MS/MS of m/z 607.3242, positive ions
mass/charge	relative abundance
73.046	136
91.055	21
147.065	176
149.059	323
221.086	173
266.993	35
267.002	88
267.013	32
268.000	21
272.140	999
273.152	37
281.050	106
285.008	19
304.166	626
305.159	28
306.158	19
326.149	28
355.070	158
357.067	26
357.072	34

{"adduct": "[2M+H]+", "formula": "C16H21N3O3", "groups": "amide, methoxy, urea, benzene ring, piperidine", "smiles": "COCc1ccccc1C(=O)N1CCC2C(C1)NC(=O)N2C", "instrument": "Bruker timsTOF Pro 2", "collision_energy": "stepped 20/40/60 eV", "ccs": "232.7"}
